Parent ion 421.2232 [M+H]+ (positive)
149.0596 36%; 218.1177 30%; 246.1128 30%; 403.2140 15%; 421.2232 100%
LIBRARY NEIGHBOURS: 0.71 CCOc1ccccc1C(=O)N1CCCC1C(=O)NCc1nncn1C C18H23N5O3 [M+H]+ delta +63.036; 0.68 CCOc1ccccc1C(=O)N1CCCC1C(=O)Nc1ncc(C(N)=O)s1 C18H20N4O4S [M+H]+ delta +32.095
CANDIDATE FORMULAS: C24H28N4O3 (-0.5 ppm), C12H28F4N10S (+0.9 ppm), C14H34F2N6O2S2 (+1.5 ppm), C21H29FN4O4 (-3.2 ppm); 51 CHNOPSFCl formulas within 5 ppm
FORMULA: C24H28N4O3
FRAGMENTS: 403.2140 C24H27N4O2+; 246.1128 C14H16NO3+; 218.1177 C13H16NO2+; 149.0596 C9H9O2+
SMILES: CCOc1ccccc1C(=O)N1CCCC1C(=O)NCc1nc2ccccc2n1CC
INSTRUMENT: Orbitrap ID-X
COLLISION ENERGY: 20% (normalized)
